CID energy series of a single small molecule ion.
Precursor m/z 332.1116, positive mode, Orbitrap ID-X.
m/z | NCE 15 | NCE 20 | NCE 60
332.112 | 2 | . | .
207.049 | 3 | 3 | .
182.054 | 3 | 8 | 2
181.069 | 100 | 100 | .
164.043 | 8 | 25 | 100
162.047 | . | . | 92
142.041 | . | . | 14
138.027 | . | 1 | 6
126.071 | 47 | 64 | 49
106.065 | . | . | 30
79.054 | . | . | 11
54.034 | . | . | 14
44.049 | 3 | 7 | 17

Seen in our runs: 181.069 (C5H8F3N4+) tops the low-energy scan, 164.043 (C5H5F3N3+) tops the high-energy scan.
adduct	[M+H]+
formula	C13H13F4N5O
smiles	Cc1cccc(NC(=O)NC(C)c2nc(C(F)(F)F)n[nH]2)c1F
